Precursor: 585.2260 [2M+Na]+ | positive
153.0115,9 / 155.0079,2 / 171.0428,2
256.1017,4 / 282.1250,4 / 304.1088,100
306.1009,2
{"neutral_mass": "281.1183", "formula": "C15H20ClNO2", "groups": "amide, alcohol, benzene ring, piperidine, aryl chloride", "smiles": "Cc1ccc(C(=O)N2CC(CO)CCC2C)c(Cl)c1", "name": "[1-(2-chloro-4-methylbenzoyl)-6-methylpiperidin-3-yl]methanol", "instrument": "Bruker timsTOF Pro 2", "collision_energy": "60 eV", "ccs": "242.3"}
